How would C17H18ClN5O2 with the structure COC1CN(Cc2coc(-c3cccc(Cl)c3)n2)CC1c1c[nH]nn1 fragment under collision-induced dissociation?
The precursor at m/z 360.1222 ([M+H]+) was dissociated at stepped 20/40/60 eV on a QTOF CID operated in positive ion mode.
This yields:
(80.051, 6) C5H6N+, (101.039, 11), (102.047, 20), (108.069, 10) C6H8N2+, (137.016, 100), (164.027, 23) C9H7ClN+, (192.022, 24) C10H7ClNO+, (360.123, 62) C17H19ClN5O2+
